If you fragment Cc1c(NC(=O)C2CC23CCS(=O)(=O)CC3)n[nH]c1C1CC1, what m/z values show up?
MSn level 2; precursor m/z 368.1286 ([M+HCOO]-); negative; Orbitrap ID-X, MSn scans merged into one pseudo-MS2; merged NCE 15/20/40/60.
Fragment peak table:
abundant	63.962 [O2S-] 136.088 [C7H10N3-] 322.123 [C15H20N3O3S-]
less abundant	64.970 [HO2S-] 162.067 [C8H8N3O-] 256.145 [C15H18N3O-] 258.161 [C15H20N3O-]
low abundance	190.098 [C10H12N3O-]
